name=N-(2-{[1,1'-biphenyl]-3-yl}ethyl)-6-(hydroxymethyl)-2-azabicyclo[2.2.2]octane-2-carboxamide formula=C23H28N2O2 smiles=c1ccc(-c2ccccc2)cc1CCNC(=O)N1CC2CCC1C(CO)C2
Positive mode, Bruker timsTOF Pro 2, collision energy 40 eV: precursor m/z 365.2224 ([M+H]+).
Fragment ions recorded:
{"mass": [79.0546,81.0702,91.0553,93.0704,105.0703,107.0859,124.1128,142.1232,150.0923,166.0779,168.1022,181.1018],
 "int": [63,10,20,12,22,100,22,43,41,11,43,24],
 "ion": ["C6H7+","C6H9+","C7H7+","C7H9+","C8H9+","C8H11+","C8H14N+","C8H16NO+","C9H12NO+","C13H10+","C9H14NO2+","C14H13+"]}
CCS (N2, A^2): 184.1
